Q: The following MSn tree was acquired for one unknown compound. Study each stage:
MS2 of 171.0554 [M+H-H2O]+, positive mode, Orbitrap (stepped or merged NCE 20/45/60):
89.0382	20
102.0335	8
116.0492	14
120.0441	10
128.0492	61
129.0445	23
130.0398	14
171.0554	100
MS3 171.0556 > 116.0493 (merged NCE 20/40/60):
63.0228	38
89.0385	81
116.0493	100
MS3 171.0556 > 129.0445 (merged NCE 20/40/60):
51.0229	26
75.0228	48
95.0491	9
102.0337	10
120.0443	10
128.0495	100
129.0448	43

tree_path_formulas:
C10H7N2O+ -(C2HNO)-> C8H6N+
C10H7N2O+ -(C2H2O)-> C8H5N2+
Formula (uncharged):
C10H8N2O2
Candidate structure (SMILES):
Nc1c(C(=O)O)cnc2ccccc12
